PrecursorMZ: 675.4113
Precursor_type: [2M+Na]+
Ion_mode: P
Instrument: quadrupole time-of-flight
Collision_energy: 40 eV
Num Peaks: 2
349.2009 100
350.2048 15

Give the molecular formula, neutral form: C19H26N4O
